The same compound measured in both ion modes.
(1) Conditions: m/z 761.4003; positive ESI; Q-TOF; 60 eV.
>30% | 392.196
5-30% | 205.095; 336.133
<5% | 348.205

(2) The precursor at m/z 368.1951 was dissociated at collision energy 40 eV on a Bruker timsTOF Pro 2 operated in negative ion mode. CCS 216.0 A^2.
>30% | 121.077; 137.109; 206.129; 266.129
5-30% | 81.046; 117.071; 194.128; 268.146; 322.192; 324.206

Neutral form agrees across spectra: 369.2055 from 761.4003 as [2M+Na]+, 369.2024 from 368.1951 as [M-H]-.
formula: C21H27N3O3
fragments: from the [2M+Na]+ precursor, 392.196 C21H27N3NaO3+, 336.133 C19H18N3O3+
smiles: Cc1cc(C(=O)N2CCC(C(=O)O)(c3ccccc3)CC2)nn1C(C)(C)C
